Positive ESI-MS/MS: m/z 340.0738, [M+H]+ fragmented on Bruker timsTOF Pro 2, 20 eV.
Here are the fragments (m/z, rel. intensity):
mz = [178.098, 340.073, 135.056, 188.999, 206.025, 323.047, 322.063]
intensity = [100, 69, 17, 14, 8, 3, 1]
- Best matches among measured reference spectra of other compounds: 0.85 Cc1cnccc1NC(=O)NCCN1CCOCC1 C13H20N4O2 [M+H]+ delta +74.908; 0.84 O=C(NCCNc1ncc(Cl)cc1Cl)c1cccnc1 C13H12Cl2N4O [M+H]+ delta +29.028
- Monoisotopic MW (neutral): 339.0654
- Elemental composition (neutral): C14H15Cl2N5O
- double_bond_equivalents: 9
- Substructure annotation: amide; pyridine; pyrimidine; aryl chloride
- Any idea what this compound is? N-{2-[(3,5-dichloropyridin-2-yl)amino]ethyl}-4-ethylpyrimidine-5-carboxamide
- Tentative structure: CCc1ncncc1C(=O)NCCNc1ncc(Cl)cc1Cl
